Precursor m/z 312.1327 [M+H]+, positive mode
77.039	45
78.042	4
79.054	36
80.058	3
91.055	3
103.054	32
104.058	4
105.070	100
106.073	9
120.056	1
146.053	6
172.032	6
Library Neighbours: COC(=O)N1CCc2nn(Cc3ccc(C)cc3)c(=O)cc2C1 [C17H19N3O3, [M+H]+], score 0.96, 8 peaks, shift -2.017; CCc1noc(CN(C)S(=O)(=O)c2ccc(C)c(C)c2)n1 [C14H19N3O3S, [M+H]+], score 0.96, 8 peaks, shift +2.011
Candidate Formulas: C13H21F3NO2P (-2.5 ppm), C15H16F3N3O (+2.8 ppm), C17H17N3O3 (-5.0 ppm), C13H21N5S2 (+5.1 ppm); 35 CHNOPSFCl formulas within 10 ppm
Formula: C15H16F3N3O
Diagnostic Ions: 91.055 = benzyl/tropylium, 77.039 = phenyl
Groups: amide, benzene ring, pyrazole, trifluoromethyl
Smiles: CC(CC(=O)Nc1cn(C)nc1C(F)(F)F)c1ccccc1
Instrument: Bruker timsTOF Pro 2
Collision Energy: 60 eV
Ccs: 169.0
